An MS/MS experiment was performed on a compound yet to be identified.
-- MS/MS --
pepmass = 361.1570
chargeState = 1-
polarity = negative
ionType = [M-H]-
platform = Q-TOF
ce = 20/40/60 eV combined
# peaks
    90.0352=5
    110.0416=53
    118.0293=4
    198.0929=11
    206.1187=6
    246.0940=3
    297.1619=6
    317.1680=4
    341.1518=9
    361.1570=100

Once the [M-H]- adduct is accounted for, M = 361.1570 + 1.0073 = 362.1643 Da.
Formula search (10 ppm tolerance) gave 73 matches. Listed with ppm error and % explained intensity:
C19H23FN2O4 +0.3 ppm, 96%
C12H23FN8O2S -1.6 ppm, 97%
C13H24FN6O3P +3.1 ppm, 89%
C12H20F2N8O3 +4.5 ppm, 87%
Tied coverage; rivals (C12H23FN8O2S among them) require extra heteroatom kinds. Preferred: C19H23FN2O4, +0.3 ppm, RDBE 9.
The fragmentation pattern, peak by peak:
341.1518 C19H21N2O4-, loss of hydrogen fluoride (FH)
206.1187 C12H16NO2-, loss of C7H6FNO2
198.0929 C13H12NO-, loss of C6H10FNO3
110.0416 C6H5FN-, loss of C13H17NO4
90.0352 C6H4N-, loss of C13H18FNO4
Cleaved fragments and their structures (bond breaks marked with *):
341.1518 *c1ccc(C(=O)O)cc1NC(=O)C1CCCCC1C(=O)N1CCCC1
206.1187 *C(=O)C1CCCCC1C(=O)N1CCCC1
110.0416 *Nc1cc(*)ccc1F
Output: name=4-fluoro-3-[2-(pyrrolidine-1-carbonyl)cyclohexaneamido]benzoic acid; formula=C19H23FN2O4; smiles=O=C(O)c1ccc(F)c(NC(=O)C2CCCCC2C(=O)N2CCCC2)c1
